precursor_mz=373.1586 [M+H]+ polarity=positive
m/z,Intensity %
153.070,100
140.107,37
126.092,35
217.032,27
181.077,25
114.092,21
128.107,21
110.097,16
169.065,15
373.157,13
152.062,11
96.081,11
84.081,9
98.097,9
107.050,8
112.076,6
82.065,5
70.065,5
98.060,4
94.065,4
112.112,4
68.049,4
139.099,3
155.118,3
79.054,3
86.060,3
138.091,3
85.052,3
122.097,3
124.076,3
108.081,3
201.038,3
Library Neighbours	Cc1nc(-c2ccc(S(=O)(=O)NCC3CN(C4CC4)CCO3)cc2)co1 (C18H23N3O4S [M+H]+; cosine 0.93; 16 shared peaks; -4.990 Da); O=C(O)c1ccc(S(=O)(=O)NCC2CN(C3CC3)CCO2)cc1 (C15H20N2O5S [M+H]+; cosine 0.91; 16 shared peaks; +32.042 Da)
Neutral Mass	372.1508
Formula	C20H24N2O3S
Fragments	217.032 C12H9O2S+, 153.070 C12H9+, 140.107 C8H14NO+, 126.092 C7H12NO+, 114.092 C6H12NO+
Smiles	O=S(=O)(NCC1CN(C2CC2)CCO1)c1ccc(-c2ccccc2)cc1
Instrument	Bruker timsTOF Pro 2
Collision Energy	40 eV
Ccs	199.7
